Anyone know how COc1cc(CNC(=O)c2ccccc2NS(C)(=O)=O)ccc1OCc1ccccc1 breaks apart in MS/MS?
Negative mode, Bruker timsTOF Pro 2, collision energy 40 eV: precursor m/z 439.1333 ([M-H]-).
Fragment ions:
# >30%
254.0698, 269.0937
# 5-30%
148.0406, 150.0558, 267.0777
# <5%
133.0168, 134.0247, 135.0325, 136.0405, 253.0614, 333.0545
CCS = 206.3
